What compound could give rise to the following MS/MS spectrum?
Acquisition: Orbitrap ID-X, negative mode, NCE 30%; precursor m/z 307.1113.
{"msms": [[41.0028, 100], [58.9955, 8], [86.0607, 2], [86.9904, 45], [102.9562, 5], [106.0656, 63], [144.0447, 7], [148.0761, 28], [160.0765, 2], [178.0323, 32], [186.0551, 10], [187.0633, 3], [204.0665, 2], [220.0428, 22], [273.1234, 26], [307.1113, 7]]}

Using [M-H]-, the arithmetic 307.1113 + 1.0073 gives 308.1186 Da for M.
Formula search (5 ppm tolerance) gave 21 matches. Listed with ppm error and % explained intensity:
C10H21ClN6OS -0.1 ppm, 86%
C9H21N6O2PS +0.5 ppm, 96%
C8H17FN8O2S +2.1 ppm, 91%
C15H20N2O3S -2.9 ppm, 99%
C13H14F2N6O -3.7 ppm, 63%
The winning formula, C15H20N2O3S, shows a -2.9 ppm deviation and RDBE 7.
Proposed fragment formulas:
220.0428 C11H10NO2S-, loss of morpholine (C4H9NO)
178.0323 C9H8NOS-, loss of C6H11NO2
148.0761 C9H10NO-, loss of C6H9NO2S
106.0656 C7H8N-, loss of C8H11NO3S
86.9904 C3H3OS-, loss of C12H16N2O2
58.9955 C2H3S-, loss of C13H16N2O3
41.0028 C2HO-, loss of C13H18N2O2S
Assign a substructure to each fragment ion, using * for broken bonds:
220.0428 *C(=O)CSCC(=O)Nc1ccc(C)cc1
178.0323 *SCC(=O)Nc1ccc(C)cc1
148.0761 *CC(=O)Nc1ccc(C)cc1
106.0656 *Nc1ccc(C)cc1
Record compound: N-(4-methylphenyl)-2-{[2-(4-morpholinyl)-2-oxoethyl]sulfanyl}acetamide [C15H20N2O3S] Cc1ccc(NC(=O)CSCC(=O)N2CCOCC2)cc1
